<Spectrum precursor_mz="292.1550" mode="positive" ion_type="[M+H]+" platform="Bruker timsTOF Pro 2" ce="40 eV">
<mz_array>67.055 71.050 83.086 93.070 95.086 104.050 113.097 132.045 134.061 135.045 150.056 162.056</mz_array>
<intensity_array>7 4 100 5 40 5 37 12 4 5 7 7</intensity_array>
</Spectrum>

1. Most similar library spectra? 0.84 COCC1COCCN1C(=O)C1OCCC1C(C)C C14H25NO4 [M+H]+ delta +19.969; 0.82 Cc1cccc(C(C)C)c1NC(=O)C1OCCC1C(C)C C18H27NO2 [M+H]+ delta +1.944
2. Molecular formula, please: C16H21NO4
3. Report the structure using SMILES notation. Cc1ccc(NC(=O)C2OCCC2C(C)C)cc1C(=O)O
